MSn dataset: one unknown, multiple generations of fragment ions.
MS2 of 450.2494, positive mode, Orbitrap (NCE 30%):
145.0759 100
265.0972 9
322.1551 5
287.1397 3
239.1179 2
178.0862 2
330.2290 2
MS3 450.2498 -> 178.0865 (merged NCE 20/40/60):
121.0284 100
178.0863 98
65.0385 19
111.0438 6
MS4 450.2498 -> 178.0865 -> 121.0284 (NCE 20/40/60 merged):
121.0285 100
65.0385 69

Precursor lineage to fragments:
C25H32N5O3+ -(C15H20N4O)-> C10H12NO2+ -(C3H7N)-> C7H5O2+
Q: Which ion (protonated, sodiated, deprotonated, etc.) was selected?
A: [M+H]+
Q: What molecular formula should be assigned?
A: C25H31N5O3
Q: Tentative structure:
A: Cc1ccc2nc(COc3ccccc3C(=O)NCCCN3CCCC(C(N)=O)C3)cn2c1
